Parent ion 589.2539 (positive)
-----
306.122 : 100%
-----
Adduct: [2M+Na]+
Formula: C16H17N3O2
Rdbe: 10
Instrument: Bruker timsTOF Pro 2
Collision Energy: stepped 20/40/60 eV
Ccs: 246.6
